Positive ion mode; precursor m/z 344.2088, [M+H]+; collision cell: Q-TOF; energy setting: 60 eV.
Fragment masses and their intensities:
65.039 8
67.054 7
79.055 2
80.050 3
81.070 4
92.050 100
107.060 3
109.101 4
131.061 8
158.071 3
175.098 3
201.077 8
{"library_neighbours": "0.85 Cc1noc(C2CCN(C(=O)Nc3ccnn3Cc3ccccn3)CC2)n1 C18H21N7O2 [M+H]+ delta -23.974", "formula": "C18H25N5O2", "name": "3-{[1-(2-hydroxyethyl)cyclopentyl]methyl}-1-{1-[(pyridin-2-yl)methyl]-1H-pyrazol-3-yl}urea", "smiles": "O=C(NCC1(CCO)CCCC1)Nc1ccn(Cc2ccccn2)n1"}
